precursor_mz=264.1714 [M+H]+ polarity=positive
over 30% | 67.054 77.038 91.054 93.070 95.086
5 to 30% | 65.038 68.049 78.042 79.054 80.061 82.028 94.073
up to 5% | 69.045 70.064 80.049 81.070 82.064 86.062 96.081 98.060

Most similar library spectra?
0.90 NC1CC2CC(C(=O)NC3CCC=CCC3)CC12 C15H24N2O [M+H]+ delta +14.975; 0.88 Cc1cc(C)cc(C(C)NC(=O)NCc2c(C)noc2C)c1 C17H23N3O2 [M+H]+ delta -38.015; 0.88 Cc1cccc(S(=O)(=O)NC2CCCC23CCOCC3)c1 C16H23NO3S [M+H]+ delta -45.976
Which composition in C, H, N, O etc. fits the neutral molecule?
C14H21N3O2
Report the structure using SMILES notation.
Cc1noc(COC2CN(CC3CC=CCC3)C2)n1
MS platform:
Bruker timsTOF Pro 2
Energy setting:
60 eV
Collision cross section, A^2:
164.2
